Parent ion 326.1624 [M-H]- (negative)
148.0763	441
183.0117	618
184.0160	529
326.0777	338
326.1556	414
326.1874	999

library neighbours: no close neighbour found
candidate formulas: C9H23ClFN9O (-0.4 ppm), C17H21N5O2 (+0.5 ppm), C17H29NOS2 (+1.9 ppm), C14H22FN5O3 (-3.0 ppm); 14 CHNOPSFCl formulas within 5 ppm
formula: C17H21N5O2
precursor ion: C17H20N5O2-
fragments: 148.0763 C9H10NO-
groups: amide, secondary amine, benzene ring
smiles: c1cccc2c1C(C(=O)NCc1nnc3n1CCCC3)NCCO2
name: N-({5H,6H,7H,8H-[1,2,4]triazolo[4,3-a]pyridin-3-yl}methyl)-2,3,4,5-tetrahydro-1,4-benzoxazepine-5-carboxamide
instrument: Orbitrap ID-X
collision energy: stepped or merged NCE 20/45/60
